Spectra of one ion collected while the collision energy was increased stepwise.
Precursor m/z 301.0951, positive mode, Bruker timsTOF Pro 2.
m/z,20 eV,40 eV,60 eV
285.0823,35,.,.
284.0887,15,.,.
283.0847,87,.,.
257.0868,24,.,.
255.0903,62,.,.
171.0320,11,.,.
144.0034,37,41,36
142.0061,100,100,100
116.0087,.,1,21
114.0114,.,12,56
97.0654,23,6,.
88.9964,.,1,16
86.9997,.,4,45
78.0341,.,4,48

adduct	[M+H]+
fragments	283.0847 C13H16ClN2O3+; 255.0903 C12H16ClN2O2+; 171.0320 C7H8ClN2O+; 142.0061 C6H5ClNO+; 114.0114 C5H5ClN+; 97.0654 C6H9O+; 78.0341 C5H4N+
formula	C13H17ClN2O4
smiles	Cn1cc(Cl)cc1C(=O)NCC1(C(=O)O)CCOCC1
